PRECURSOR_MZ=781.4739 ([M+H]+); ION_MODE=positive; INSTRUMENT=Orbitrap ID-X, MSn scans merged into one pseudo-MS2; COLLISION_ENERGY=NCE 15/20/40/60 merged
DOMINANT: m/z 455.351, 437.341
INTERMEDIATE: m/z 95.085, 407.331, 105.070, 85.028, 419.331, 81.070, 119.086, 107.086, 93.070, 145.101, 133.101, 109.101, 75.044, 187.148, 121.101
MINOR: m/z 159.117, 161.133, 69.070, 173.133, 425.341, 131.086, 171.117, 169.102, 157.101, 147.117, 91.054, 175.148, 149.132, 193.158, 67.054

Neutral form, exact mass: 780.4660. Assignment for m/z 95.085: C7H11+. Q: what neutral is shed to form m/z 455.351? C12H22O10. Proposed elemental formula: C42H68O13. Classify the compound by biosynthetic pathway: Terpenoids > Triterpenoids. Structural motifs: alcohol, glycoside. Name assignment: saikosaponin B. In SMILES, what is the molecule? C1C(O)C2(CO)CCC(C)(C)CC2=C2C=CC3C4(C)CCC(OC5OC(C)C(O)C(OC6OC(CO)C(O)C(O)C6O)C5O)C(C)(CO)C4CCC3(C)C12C. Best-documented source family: Apiaceae.
